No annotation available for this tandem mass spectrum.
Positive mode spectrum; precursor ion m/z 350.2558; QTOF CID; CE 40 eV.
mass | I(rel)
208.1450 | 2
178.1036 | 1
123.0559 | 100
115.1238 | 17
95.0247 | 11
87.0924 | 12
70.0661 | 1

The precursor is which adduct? [M+H]+. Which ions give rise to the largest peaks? 123.0559 C6H7N2O+, 115.1238 C6H15N2+, 87.0924 C4H11N2+. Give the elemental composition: C18H31N5O2. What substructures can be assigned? amide; tertiary amine; pyrrolidine; pyrazole. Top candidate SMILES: CCn1cc(C(=O)NC(CC(C)C)C(=O)N2CCC(N(C)C)C2)cn1. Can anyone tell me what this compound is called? N-[(2S)-1-[3-(dimethylamino)pyrrolidin-1-yl]-4-methyl-1-oxopentan-2-yl]-1-ethyl-1H-pyrazole-4-carboxamide.
